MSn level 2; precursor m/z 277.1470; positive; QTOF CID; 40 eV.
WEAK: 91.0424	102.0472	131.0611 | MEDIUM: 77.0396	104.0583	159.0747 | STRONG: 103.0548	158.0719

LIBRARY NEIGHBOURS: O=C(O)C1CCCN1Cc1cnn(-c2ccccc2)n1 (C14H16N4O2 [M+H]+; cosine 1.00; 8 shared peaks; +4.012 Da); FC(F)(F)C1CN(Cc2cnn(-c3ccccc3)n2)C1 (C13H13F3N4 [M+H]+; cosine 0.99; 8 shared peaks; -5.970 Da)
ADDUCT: [M+H]+
NEUTRAL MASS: 276.1386
FORMULA: C14H17FN4O
FRAGMENTS: 103.0548 C5H8FO+
SMILES: OCC1CC(F)CN1Cc1cnn(-c2ccccc2)n1
